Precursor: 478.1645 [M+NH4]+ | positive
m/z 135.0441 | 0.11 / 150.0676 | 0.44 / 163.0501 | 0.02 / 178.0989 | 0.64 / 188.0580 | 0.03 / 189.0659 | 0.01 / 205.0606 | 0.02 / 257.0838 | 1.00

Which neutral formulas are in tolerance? C22H24N2O7S (+0.5 ppm), C16H27Cl2FN4O6 (+3.3 ppm), C18H29ClF3N2O2PS (-4.6 ppm); 174 CHNOPSFCl formulas within 5 ppm. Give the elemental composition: C22H24N2O7S. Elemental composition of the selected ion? C22H28N3O7S+. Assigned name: Apremilast. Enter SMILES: CCOc1cc(C(CS(C)(=O)=O)N2C(=O)c3cccc(NC(C)=O)c3C2=O)ccc1OC. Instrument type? Orbitrap ID-X. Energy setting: NCE 15/20/60 merged.
